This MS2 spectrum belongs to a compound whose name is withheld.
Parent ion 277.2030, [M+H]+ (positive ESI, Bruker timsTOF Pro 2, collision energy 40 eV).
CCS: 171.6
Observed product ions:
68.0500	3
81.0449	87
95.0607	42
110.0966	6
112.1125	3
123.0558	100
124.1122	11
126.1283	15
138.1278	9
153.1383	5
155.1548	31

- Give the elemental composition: C15H24N4O
- Which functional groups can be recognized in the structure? amide, tertiary amine, piperidine, pyrrolidine, imidazole
- Putative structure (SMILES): CN1CCCC2(CCN(C(=O)CCc3c[nH]cn3)C2)C1
- What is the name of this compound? 3-(1H-imidazol-4-yl)-1-{7-methyl-2,7-diazaspiro[4.5]decan-2-yl}propan-1-one
